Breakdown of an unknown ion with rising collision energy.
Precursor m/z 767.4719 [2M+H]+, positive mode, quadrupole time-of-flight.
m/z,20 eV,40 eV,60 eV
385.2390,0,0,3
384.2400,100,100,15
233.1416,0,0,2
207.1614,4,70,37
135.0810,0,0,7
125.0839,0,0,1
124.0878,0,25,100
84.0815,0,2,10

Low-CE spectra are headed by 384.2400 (C21H30N5O2+); high-CE spectra are headed by 124.0878 (C6H10N3+).
{"formula": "C21H29N5O2", "smiles": "COc1cc(C)ccc1CNC(=O)N1CCCCC1c1nnc2n1CCCC2"}
